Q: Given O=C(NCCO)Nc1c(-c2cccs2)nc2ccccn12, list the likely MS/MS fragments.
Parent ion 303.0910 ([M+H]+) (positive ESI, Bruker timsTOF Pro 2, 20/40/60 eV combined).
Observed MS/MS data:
78.0345 (181), 105.0452 (44), 138.0013 (23), 187.0329 (165), 189.0488 (86), 200.0408 (50, C11H8N2S+), 214.0441 (35, C11H8N3S+), 216.0596 (68, C11H10N3S+), 242.0388 (999, C12H8N3OS+), 303.0916 (263, C14H15N4O2S+)
